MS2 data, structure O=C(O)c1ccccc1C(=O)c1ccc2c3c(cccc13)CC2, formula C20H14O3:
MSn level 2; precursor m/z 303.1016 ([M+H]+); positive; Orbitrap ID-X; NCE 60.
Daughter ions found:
65.0384	14
93.0333	6
95.0491	3
105.0333	6
111.0437	4
121.0282	36
133.0283	30
149.0232	100
153.0698	9
154.0778	4
155.0854	56
228.0936	5
229.1015	5
239.0856	21
240.0932	6
257.0956	4
267.0804	25
268.0882	3
285.0915	6
